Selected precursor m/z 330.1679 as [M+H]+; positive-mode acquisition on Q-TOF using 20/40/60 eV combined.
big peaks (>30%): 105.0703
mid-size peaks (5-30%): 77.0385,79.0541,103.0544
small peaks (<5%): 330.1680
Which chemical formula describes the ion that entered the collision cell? C17H23F3NO2+. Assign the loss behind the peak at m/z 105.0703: C9H14F3NO2. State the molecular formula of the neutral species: C17H22F3NO2. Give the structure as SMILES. O=C(COCCc1ccccc1)NC1CCC(C(F)(F)F)CC1.
